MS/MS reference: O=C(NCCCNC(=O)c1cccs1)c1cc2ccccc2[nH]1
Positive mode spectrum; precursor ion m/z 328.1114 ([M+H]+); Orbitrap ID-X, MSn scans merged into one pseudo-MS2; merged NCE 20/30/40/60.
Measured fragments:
m/z 82.9949 intensity 12 annotation C4H3S+ | m/z 89.0385 intensity 61 | m/z 110.9898 intensity 100 annotation C5H3OS+ | m/z 116.0494 intensity 19 annotation C8H6N+ | m/z 140.0165 intensity 6 annotation C6H6NOS+ | m/z 144.0443 intensity 62 annotation C9H6NO+ | m/z 167.0639 intensity 9 annotation C8H11N2S+ | m/z 168.0478 intensity 58 annotation C8H10NOS+ | m/z 185.0745 intensity 34 annotation C8H13N2OS+ | m/z 201.1024 intensity 7 annotation C12H13N2O+ | m/z 211.0538 intensity 47 annotation C9H11N2O2S+ | m/z 328.1117 intensity 5 annotation C17H18N3O2S+
